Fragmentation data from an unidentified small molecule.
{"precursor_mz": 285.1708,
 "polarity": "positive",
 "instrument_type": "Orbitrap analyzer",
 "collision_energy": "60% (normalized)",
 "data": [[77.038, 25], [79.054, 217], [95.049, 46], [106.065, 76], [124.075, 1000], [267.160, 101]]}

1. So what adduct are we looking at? [M+H]+
2. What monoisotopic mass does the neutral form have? 284.1637
3. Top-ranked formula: C16H20N4O
4. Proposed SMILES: CCc1ccnc(C(=O)Nc2cc(C3CCCC3)[nH]n2)c1
